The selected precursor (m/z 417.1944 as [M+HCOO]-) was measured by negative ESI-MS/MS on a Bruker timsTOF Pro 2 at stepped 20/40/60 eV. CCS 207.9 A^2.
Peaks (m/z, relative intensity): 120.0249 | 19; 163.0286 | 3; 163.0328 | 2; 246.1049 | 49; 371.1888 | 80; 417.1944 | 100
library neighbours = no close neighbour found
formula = C20H25FN4O2
name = 3-[1-(3-cyano-4-fluorobenzoyl)piperidin-4-yl]-1-cyclohexylurea
smiles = c1cc(F)c(C#N)cc1C(=O)N1CCC(NC(=O)NC2CCCCC2)CC1
